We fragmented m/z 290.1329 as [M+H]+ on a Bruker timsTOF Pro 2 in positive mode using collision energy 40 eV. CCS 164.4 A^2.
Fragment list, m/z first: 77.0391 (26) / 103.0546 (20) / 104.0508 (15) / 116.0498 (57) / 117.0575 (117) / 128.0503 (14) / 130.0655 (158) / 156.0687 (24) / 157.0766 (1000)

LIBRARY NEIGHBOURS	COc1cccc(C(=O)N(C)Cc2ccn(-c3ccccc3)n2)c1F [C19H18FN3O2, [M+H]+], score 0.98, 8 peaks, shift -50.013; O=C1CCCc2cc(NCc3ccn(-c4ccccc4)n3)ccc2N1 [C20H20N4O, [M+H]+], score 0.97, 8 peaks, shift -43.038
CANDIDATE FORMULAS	C11H22ClF2NO3 (0.0 ppm), C12H20FN3O2S (-1.4 ppm), C15H19N3OS (+2.6 ppm), C17H17F2NO (-7.6 ppm); 26 CHNOPSFCl formulas within 10 ppm
FORMULA	C15H19N3OS
DIAGNOSTIC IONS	77.0391 = phenyl
GROUPS	amide; thioether; benzene ring; pyrazole
SMILES	CC(SCc1ccn(-c2ccccc2)n1)C(=O)N(C)C
